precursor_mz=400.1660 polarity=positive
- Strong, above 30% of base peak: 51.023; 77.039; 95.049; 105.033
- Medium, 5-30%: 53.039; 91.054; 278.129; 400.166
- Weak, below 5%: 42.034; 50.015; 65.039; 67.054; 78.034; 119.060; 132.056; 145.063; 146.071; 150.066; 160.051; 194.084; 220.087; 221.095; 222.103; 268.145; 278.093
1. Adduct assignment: [M+H]+
2. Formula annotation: C24H21N3O3
3. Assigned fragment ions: 278.129 C17H16N3O+, 105.033 C7H5O+, 77.039 C6H5+
4. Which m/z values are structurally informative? 105.033 = benzoyl, 91.054 = benzyl/tropylium, 77.039 = phenyl
5. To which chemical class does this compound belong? Benzimidazoles
6. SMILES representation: O=C(O)c1ccc2c(c1)nc(NC(=O)c1ccccc1)n2CCCc1ccccc1
7. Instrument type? Orbitrap ID-X, MSn scans merged into one pseudo-MS2
8. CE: NCE 20/40/45/60 merged
